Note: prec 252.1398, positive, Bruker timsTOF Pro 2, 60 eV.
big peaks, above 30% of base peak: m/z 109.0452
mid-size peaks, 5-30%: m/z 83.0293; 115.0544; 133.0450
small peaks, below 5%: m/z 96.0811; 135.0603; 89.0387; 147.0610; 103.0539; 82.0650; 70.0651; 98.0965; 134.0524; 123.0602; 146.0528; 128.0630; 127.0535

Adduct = [M+H]+
Formula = C14H18FNO2
Smiles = O=C(O)CN1CCC(Cc2ccc(F)cc2)CC1
Name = 2-{4-[(4-fluorophenyl)methyl]piperidin-1-yl}acetic acid
